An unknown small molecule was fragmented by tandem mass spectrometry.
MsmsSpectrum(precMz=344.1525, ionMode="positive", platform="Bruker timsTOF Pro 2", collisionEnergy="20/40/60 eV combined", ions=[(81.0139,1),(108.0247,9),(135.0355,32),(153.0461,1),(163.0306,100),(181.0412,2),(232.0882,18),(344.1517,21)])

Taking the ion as [M+H]+, the neutral mass is 344.1525 - 1.0073 = 343.1452 Da.
Elemental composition C17H18FN5O2 (+2.2 ppm, RDBE 11), picked from 50 formulas within 10 ppm.
MS2 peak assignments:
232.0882 C12H11FN3O+, loss of C5H8N2O
163.0306 C8H4FN2O+, loss of C9H15N3O
135.0355 C7H4FN2+, loss of C10H15N3O2
Which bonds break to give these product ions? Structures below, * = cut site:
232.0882 *C1CCCN1C(=O)c1cc(F)cc2[nH]cnc12
163.0306 *C(=O)c1cc(F)cc2[nH]cnc12
135.0355 *c1cc(F)cc2[nH]cnc12
Identification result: 6-fluoro-4-{2-[5-(propan-2-yl)-1,2,4-oxadiazol-3-yl]pyrrolidine-1-carbonyl}-1H-1,3-benzodiazole (C17H18FN5O2) with SMILES CC(C)c1nc(C2CCCN2C(=O)c2cc(F)cc3[nH]cnc23)no1.
